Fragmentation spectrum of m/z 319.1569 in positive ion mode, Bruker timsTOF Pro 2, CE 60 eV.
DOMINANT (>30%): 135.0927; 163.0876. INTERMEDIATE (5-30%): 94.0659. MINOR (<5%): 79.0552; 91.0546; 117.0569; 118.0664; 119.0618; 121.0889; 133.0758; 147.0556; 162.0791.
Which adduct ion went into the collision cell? [M+H]+
Identify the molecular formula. C16H22N4OS
In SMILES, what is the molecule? CCC(NC(=O)Nc1c(C)cc(C)nc1C)c1nc(C)cs1
